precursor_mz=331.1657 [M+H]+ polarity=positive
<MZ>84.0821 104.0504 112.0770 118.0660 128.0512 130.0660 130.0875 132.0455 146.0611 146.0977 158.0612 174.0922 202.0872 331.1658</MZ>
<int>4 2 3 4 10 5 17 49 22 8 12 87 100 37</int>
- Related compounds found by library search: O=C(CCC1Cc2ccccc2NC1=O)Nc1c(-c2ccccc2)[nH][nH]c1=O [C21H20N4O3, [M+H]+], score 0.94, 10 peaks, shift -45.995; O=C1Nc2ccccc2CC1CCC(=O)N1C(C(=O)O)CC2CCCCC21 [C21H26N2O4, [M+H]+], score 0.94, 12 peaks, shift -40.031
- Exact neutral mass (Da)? 330.1580
- Possible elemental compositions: C18H22N2O4 (+1.4 ppm), C15H23FN2O5 (-2.0 ppm), C11H19F5N6 (-2.2 ppm); 47 CHNOPSFCl formulas within 10 ppm
- Formula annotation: C18H22N2O4
- Fragment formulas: 202.0872 C12H12NO2+, 174.0922 C11H12NO+, 132.0455 C8H6NO+
- Any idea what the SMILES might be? CC1(C(=O)O)CCN(C(=O)CCC2Cc3ccccc3NC2=O)C1
- Which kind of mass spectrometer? Bruker timsTOF Pro 2
- Energy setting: stepped 20/40/60 eV
- CCS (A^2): 177.8
